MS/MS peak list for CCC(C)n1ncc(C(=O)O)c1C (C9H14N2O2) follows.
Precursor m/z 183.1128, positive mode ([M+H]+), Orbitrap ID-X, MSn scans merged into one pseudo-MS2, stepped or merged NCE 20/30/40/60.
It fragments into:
big peaks [> 30 %]: 83.0602 [C4H7N2+]; 127.0500 [C5H7N2O2+]; 183.1129 [C9H15N2O2+]. mid-size peaks [5–30 %]: 42.0338; 56.0494; 57.0696 [C4H9+]; 109.0396 [C5H5N2O+]; 123.0915 [C7H11N2+].
